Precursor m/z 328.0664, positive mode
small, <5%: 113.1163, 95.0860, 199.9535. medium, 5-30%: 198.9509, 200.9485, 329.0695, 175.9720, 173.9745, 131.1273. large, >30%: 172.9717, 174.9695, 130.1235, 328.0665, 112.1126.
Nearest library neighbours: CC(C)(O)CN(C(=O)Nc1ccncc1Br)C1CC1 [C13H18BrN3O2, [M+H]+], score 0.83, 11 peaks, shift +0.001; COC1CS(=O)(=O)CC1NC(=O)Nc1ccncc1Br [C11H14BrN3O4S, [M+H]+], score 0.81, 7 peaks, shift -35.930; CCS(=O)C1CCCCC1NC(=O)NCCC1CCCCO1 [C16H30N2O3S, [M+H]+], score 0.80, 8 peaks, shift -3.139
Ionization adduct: [M+H]+
State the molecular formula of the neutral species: C13H18BrN3O2
Report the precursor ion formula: C13H19BrN3O2+
Key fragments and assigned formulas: 198.9509 C6H4BrN2O+; 172.9717 C5H6BrN2+; 130.1235 C7H16NO+; 112.1126 C7H14N+
Structure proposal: OC1(CNC(=O)Nc2ccncc2Br)CCCCC1
Which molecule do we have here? 1-(3-bromopyridin-4-yl)-3-[(1-hydroxycyclohexyl)methyl]urea
MS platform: Bruker timsTOF Pro 2
Collision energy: 20 eV
CCS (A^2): 169.5
